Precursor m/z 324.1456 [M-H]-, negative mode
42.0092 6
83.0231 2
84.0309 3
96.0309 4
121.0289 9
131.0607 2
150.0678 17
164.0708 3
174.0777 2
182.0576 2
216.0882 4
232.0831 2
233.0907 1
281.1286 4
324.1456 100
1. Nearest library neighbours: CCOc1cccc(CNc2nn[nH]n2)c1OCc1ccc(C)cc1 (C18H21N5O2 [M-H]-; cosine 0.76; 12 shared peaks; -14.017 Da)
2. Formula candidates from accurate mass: C9H23N7O4S (-1.1 ppm), C17H27NOS2 (-1.6 ppm), C17H19N5O2 (-3.1 ppm), C9H21ClFN9O (-4.0 ppm); 15 CHNOPSFCl formulas within 5 ppm
3. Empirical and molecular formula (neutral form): C17H19N5O2
4. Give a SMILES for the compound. CCOc1cccc(CNc2nn[nH]n2)c1OCc1ccccc1
5. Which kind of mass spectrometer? Orbitrap ID-X
6. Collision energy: NCE 20
